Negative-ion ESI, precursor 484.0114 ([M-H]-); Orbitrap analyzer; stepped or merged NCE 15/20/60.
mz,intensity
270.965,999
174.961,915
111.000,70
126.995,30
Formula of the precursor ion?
C20H19ClNO5S3-
Product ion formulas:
270.965 C11H8ClO2S2-
Proposed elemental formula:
C20H20ClNO5S3
Rings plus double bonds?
11
Substructure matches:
sulfone, sulfonamide, benzene ring, thiophene, aryl chloride
Write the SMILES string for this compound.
CCOc1ccc(S(=O)(=O)NCC(c2cccs2)S(=O)(=O)c2ccc(Cl)cc2)cc1
